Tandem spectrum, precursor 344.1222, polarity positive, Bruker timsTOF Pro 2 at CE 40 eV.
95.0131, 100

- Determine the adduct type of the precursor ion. [M+H]+
- Neutral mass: 343.1144
- Which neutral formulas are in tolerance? C15H16F3N3O3 (+1.6 ppm), C21H17N3S (+1.8 ppm), C12H21Cl2F2N5 (+2.1 ppm); 70 CHNOPSFCl formulas within 10 ppm
- Molecular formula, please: C15H16F3N3O3
- Assigned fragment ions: 95.0131 C5H3O2+
- From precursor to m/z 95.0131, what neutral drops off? C10H14F3N3O
- Give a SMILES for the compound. O=C(c1ccoc1)N1CCC(c2nc(CCC(F)(F)F)no2)CC1
